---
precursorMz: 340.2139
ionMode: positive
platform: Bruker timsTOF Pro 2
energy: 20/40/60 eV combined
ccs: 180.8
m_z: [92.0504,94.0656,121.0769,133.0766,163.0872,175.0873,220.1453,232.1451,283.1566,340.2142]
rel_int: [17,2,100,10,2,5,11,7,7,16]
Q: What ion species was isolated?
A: [M+H]+
Q: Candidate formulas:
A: C19H25N5O (+2.1 ppm), C15H30FNO6 (+2.7 ppm), C15H33NO5S (-3.9 ppm), C16H29N5OS (-7.8 ppm), C13H30ClN5O3 (+8.6 ppm); 21 CHNOPSFCl formulas within 10 ppm
Q: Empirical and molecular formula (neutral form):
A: C19H25N5O
Q: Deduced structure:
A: Cc1ccnc(NCC2CCC(=O)N(C3CC3)C2c2cnn(C)c2)c1
Q: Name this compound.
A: (5R,6S)-1-cyclopropyl-6-(1-methyl-1H-pyrazol-4-yl)-5-{[(4-methylpyridin-2-yl)amino]methyl}piperidin-2-one
